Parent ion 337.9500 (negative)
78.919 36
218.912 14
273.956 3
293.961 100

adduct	[M-H]-
formula	C10H11BrFNO4S
fragments	293.961 C9H10BrFNO2S-, 218.912 C6H4BrO2S-, 78.919 Br-
rdbe	5
smiles	O=C(O)c1ccc(Br)cc1S(=O)(=O)NCCCF
instrument	Bruker timsTOF Pro 2
collision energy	stepped 20/40/60 eV
ccs	234.2
